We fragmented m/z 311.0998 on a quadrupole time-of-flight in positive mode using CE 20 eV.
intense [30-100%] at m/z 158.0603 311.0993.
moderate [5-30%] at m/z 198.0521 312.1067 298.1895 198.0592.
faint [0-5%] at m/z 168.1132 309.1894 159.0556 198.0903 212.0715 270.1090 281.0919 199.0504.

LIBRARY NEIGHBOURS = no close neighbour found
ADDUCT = [M+Na]+
NEUTRAL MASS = 288.1110
CANDIDATE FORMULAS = C15H16N2O4 (-1.5 ppm), C15H22ClFS (-3.1 ppm), C16H17FN2S (+3.2 ppm), C8H16ClF3N6 (+10.0 ppm); 36 CHNOPSFCl formulas within 10 ppm
FORMULA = C15H16N2O4
FRAGMENTS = 159.0556 C9H7N2O+; 158.0603 C10H8NO+
RDBE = 9
GROUPS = carboxylic acid, amide, benzene ring, indole, morpholine
SMILES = c12ccccc1c(C(=O)N1CCOCC1C(=O)O)cn2C
